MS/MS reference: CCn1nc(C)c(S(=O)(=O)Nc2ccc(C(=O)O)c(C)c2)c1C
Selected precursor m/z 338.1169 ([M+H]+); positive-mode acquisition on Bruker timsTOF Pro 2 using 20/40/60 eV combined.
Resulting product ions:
95.0612 <6> (C5H7N2+); 96.0687 <7> (C5H8N2+)
108.0818 <6> (C7H10N+); 109.0768 <53> (C6H9N2+)
124.1005 <68> (C7H12N2+); 133.0525 <4> (C8H7NO+)
134.0611 <11> (C8H8NO+); 151.0635 <9> (C8H9NO2+)
187.0543 <9>; 196.0065 <6> (C8H6NO3S+)
320.1069 <14> (C15H18N3O3S+); 338.1175 <100> (C15H20N3O4S+)
Ion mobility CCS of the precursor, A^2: 178.3
